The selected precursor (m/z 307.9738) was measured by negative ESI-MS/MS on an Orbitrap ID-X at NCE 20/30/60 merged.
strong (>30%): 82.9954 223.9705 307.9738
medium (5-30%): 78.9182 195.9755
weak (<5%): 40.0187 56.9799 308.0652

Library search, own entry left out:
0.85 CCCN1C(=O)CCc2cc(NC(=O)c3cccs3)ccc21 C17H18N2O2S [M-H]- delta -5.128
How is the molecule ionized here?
[M-H]-
Determine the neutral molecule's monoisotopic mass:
308.9823
Which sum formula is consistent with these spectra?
C13H12BrNOS
Which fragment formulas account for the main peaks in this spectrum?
223.9705 C9H7BrNO-; 195.9755 C8H7BrN-; 82.9954 C4H3S-; 78.9182 Br-; 40.0187 C2H2N-
RDB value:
8
Structure, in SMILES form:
N(C(=O)c1cccs1)C(C)c1ccc(Br)cc1
